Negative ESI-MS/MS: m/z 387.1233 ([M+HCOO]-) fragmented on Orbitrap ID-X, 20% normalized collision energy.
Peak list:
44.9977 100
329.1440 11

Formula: C15H22N2O5S
Precursor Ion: C16H23N2O7S-
Rdbe: 6
Smiles: COc1ccccc1S(=O)(=O)N1CC(O)C(N2CCOCC2)C1
Name: rac-(3R,4R)-1-(2-methoxybenzenesulfonyl)-4-(morpholin-4-yl)pyrrolidin-3-ol
